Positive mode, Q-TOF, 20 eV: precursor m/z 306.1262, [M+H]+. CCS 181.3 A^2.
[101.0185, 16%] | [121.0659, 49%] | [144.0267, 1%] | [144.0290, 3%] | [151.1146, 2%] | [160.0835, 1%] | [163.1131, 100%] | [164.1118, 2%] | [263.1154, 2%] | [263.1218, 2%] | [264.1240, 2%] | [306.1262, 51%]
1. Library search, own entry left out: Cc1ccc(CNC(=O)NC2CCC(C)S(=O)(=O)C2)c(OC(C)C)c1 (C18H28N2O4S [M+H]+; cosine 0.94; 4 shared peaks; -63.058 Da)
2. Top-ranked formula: C15H19N3O2S
3. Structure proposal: CCCOc1ccc(CNC(=O)c2snnc2C)c(C)c1
4. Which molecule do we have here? 4-methyl-N-[(2-methyl-4-propoxyphenyl)methyl]-1,2,3-thiadiazole-5-carboxamide
